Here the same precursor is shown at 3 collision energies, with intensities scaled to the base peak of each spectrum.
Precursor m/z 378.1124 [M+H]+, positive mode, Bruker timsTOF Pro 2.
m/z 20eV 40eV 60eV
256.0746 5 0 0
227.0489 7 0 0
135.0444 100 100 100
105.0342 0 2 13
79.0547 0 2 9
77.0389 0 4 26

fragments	135.0444 C8H7O2+, 105.0342 C7H5O+, 77.0389 C6H5+
formula	C17H19N3O5S
smiles	CNS(=O)(=O)c1cccc(CNC(=O)NCc2ccc3c(c2)OCO3)c1
